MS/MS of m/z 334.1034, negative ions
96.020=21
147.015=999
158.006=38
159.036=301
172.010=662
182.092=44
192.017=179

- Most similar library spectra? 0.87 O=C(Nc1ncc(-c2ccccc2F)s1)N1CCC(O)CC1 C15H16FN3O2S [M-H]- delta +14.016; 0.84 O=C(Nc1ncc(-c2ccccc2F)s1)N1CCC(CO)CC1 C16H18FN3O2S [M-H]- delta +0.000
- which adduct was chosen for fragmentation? [M-H]-
- Elemental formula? C16H18FN3O2S
- SMILES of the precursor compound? CC(C)(O)C1CN(C(=O)Nc2ncc(-c3ccccc3F)s2)C1
- Instrument: Bruker timsTOF Pro 2
- Collision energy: 60 eV
- Collision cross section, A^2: 185.3
